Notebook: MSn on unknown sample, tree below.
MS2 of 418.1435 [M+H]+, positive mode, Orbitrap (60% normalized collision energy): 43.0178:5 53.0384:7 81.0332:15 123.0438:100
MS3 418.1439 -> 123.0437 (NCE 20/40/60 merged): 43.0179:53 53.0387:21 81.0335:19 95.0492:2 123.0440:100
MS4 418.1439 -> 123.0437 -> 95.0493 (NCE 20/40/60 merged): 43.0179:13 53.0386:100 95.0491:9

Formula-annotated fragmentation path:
C20H24N3O5S+ -(C13H17N3O3S)-> C7H7O2+ -(CO)-> C6H7O+
FORMULA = C20H23N3O5S
SMILES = Cc1cc(C(=O)N2CCN(S(=O)(=O)c3ccc4c(c3)C(=O)NCC4)CC2)c(C)o1
